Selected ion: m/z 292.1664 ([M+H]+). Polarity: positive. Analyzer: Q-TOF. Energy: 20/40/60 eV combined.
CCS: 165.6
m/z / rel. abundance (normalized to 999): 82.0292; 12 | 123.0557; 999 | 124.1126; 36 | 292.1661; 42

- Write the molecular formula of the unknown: C15H21N3O3
- Assigned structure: Cc1nn(C)cc1C(=O)N1C(C(=O)O)CC2CCCCC21
